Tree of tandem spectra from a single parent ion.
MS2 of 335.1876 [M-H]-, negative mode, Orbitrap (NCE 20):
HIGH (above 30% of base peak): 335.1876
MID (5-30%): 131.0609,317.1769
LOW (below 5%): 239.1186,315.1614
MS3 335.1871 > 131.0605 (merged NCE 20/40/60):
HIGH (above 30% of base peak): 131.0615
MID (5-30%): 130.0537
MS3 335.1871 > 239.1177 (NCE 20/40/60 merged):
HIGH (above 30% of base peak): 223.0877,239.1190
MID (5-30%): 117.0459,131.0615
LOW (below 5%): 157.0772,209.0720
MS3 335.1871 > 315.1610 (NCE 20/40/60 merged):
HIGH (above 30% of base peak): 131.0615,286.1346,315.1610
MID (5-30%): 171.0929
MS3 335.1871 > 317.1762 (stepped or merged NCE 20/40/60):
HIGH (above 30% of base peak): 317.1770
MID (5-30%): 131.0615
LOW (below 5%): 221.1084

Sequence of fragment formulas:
C20H23N4O- -(C12H16N2O)-> C8H7N2-
C20H23N4O- -(C5H8N2)-> C15H15N2O-
C20H23N4O- -(H4O)-> C20H19N4-
C20H23N4O- -(H2O)-> C20H21N4-
Chemical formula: C20H24N4O. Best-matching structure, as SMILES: Cc1c(C2Nc3ccccc3NC3=C2C(=O)CC(C)(C)C3)cnn1C.
